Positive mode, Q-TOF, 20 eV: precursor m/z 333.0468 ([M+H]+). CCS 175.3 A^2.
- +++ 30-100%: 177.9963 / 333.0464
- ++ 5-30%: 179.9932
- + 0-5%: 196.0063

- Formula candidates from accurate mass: C16H13ClN2O2S (+2.7 ppm), C15H18Cl2O2S (-2.8 ppm), C11H11ClF2N6S (-8.2 ppm); 111 CHNOPSFCl formulas within 10 ppm
- Molecular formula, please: C16H13ClN2O2S
- What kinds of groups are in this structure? amide; benzene ring; furan; thiazole; aryl chloride
- What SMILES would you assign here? Cc1ccc(N(C)C(=O)c2csc(-c3ccco3)n2)cc1Cl
